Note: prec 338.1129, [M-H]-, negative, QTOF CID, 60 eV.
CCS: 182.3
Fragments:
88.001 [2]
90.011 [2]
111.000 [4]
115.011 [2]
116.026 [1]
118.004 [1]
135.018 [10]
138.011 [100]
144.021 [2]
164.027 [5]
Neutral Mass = 339.1195
Precursor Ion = C16H15F3N3O2-
Fragments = 164.027 C7H3FN3O-; 138.011 C5HFN3O-; 135.018 C4H2F3N2-
Formula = C16H16F3N3O2
Rdbe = 9
Groups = amide; alcohol; benzene ring; imidazole; trifluoromethyl
Smiles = O=C(NC1CC(CO)(c2ccccc2)C1)c1nc[nH]c1C(F)(F)F
